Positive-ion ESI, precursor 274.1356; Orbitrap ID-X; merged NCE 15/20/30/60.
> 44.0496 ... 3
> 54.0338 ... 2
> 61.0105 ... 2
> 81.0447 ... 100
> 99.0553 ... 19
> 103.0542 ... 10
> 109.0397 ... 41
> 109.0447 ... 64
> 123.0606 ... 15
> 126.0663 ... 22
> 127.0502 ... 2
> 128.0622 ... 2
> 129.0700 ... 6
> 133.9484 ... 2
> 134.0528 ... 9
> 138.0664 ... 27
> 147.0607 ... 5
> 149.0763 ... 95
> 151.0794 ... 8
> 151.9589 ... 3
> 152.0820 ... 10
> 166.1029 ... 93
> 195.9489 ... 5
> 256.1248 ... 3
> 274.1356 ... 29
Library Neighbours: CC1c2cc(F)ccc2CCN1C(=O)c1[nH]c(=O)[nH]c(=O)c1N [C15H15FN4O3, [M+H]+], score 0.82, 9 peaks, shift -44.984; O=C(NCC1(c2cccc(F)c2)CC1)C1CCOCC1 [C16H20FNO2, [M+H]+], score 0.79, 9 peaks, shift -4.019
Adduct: [M+H]+
Formula: C15H16FN3O
Groups: amide, benzene ring, pyrazole, aryl fluoride
Smiles: CC1(c2ccc(F)cc2)CC1NC(=O)Cc1ccn[nH]1
